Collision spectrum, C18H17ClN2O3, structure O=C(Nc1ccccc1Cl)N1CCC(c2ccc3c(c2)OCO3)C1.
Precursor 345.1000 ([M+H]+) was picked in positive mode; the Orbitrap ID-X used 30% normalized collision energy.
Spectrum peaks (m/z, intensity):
strong (>30%): 192.102 [C11H14NO2+] 175.075 [C11H11O2+] 117.070 [C9H9+] 149.023 345.100 [C18H18ClN2O3+]
medium (5-30%): 145.065 [C10H9O+] 218.081 [C12H12NO3+] 70.065 [C4H8N+]
weak (<5%): 128.026 [C6H7ClN+] 135.044 [C8H7O2+] 82.029 [C4H4NO+]
